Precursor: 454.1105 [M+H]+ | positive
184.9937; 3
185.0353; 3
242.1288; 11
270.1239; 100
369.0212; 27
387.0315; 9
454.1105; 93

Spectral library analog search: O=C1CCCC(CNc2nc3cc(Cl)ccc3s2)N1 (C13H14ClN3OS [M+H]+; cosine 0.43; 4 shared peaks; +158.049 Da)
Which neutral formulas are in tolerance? C12H20F4N5O7P (-0.9 ppm), C22H20ClN5O2S (+1.3 ppm), C13H21Cl2N9O5 (-2.3 ppm), C14H30Cl2N3O5PS (+2.5 ppm), C19H19Cl2F2N7 (-3.3 ppm); 149 CHNOPSFCl formulas within 5 ppm
Formula: C22H20ClN5O2S
Loss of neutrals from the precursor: C5H11N (piperidine) to 369.0212
Name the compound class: Benzopyrazoles / Indazoles
Give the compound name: N~1~-(6-CHLORO-1,3-BENZOTHIAZOL-2-YL)-2-[3-(PIPERIDINOCARBONYL)-1H-INDAZOL-1-YL]ACETAMIDE
Propose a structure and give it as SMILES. O=C(Cn1nc(C(=O)N2CCCCC2)c2ccccc21)Nc1nc2ccc(Cl)cc2s1
MS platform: Orbitrap ID-X
Collision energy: 20% (normalized)
